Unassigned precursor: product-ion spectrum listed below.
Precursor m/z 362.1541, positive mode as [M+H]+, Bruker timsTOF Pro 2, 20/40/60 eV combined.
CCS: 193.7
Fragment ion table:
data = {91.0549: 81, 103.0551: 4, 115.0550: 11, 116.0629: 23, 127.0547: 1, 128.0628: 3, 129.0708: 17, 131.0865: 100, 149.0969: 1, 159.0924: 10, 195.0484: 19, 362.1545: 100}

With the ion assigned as [M+H]+, the free molecule has mass 362.1541 - 1.0073 = 361.1468.
Against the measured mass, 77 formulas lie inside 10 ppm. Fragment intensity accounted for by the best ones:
C11H23N9OS2 +0.3 ppm, 100%
C18H21ClFN5 -0.4 ppm, 100%
C16H17F2N7O +1.5 ppm, 100%
C18H23N3O3S +2.2 ppm, 100%
C19H16FN7 +4.7 ppm, 100%
Both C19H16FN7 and C18H23N3O3S rationalize the MS/MS pattern to the same extent, and the correct formula is C18H23N3O3S (+2.2 ppm, RDBE 9).
Fragments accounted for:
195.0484 C10H11O2S+, loss of C8H13N3O
131.0865 C10H11+, loss of C8H13N3O3S
129.0708 C10H9+, loss of C8H15N3O3S
116.0629 C9H8+, loss of C9H16N3O3S
91.0549 C7H7+, loss of C11H17N3O3S; benzyl/tropylium
Proposed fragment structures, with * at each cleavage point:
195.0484 *S(=O)(=O)c1ccc2c(c1)CCCC2
131.0865 *c1ccc2c(c1)CCCC2
129.0708 *c1ccc2c(c1)CCCC2
Compound: N-[5-(cyclopentylmethyl)-1,3,4-oxadiazol-2-yl]-5,6,7,8-tetrahydronaphthalene-2-sulfonamide. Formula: C18H23N3O3S. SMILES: O=S(=O)(Nc1nnc(CC2CCCC2)o1)c1ccc2c(c1)CCCC2.
